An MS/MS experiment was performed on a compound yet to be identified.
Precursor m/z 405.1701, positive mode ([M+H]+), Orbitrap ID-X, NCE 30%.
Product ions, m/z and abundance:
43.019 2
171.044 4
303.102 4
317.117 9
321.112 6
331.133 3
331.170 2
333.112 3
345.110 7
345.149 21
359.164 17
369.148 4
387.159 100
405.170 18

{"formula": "C25H24O5", "name": "MAB5", "smiles": "c12c(-c3ccccc3)cc(=O)oc1c1c(c(C(=O)C(C)CC)c2O)OC(C)(C)C=C1"}
